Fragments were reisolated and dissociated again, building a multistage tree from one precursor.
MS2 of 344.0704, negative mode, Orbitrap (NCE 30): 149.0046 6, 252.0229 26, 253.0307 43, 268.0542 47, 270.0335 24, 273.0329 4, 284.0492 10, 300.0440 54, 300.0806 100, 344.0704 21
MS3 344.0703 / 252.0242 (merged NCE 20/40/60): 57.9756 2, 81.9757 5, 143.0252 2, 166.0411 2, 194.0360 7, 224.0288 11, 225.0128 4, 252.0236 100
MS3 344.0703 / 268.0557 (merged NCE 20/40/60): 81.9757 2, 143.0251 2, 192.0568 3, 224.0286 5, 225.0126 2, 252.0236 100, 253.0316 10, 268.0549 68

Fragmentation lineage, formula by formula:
C16H14N3O4S-, minus C3H8O3 gives C13H6N3OS-
C16H14N3O4S-, minus C2H4O3 gives C14H10N3OS-
ADDUCT: [M-H]-
FORMULA: C16H15N3O4S
SMILES: COc1ccc(CNc2ncnc3c(C(=O)O)csc23)c(OC)c1
